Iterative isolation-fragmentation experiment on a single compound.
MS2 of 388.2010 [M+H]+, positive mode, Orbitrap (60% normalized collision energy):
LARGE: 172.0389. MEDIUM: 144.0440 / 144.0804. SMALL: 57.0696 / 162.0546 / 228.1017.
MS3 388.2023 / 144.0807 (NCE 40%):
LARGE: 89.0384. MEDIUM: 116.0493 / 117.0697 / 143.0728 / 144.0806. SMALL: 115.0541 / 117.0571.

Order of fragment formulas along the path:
C24H26N3O2+, minus C14H16N2O2 gives C10H10N+
FORMULA	C24H25N3O2
SMILES	CC(C)Cn1cc(C(=O)NCCc2c[nH]c3ccccc23)c2ccccc2c1=O
